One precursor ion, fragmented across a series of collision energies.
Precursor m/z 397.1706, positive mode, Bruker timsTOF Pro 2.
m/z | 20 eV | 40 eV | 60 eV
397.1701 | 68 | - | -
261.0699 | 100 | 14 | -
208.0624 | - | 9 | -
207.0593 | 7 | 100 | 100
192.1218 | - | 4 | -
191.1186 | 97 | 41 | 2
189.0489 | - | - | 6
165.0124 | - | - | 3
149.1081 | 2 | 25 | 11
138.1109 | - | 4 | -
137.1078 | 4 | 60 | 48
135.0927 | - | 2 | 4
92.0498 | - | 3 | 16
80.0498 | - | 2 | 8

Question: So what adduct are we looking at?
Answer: [M+H]+
Question: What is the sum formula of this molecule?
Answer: C21H24N4O2S
Question: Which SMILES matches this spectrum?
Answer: CCN(Cc1ccccn1)C(=O)CCn1cnc2sc3c(c2c1=O)CCCC3
